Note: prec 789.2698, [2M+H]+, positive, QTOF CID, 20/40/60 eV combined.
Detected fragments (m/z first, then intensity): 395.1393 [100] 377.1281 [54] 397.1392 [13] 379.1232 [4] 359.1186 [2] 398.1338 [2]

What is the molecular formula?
C17H22N4O5S
